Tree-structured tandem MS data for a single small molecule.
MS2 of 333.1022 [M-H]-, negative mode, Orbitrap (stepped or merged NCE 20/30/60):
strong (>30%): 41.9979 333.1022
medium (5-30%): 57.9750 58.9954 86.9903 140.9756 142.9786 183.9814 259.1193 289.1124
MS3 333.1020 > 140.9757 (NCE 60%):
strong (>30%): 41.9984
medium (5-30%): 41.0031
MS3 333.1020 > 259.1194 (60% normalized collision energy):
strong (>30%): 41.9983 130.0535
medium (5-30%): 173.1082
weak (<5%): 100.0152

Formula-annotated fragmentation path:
C15H17N4O3S- -(C11H16N2O)-> C4HN2O2S-
Candidate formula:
C15H18N4O3S
Candidate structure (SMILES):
CCCCc1ccc(NC(=O)CSc2n[nH]c(=O)[nH]c2=O)cc1
